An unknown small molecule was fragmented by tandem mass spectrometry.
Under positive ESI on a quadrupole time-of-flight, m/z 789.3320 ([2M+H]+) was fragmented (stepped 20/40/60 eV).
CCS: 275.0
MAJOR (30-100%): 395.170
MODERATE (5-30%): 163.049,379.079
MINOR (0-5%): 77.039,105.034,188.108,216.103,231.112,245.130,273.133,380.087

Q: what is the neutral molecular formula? C19H21F3N4O2. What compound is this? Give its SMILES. Cn1cc(CNC(=O)C2CCN(C(=O)c3ccccc3)CC2)c(C(F)(F)F)n1. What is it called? 1-benzoyl-N-{[1-methyl-3-(trifluoromethyl)-1H-pyrazol-4-yl]methyl}piperidine-4-carboxamide.
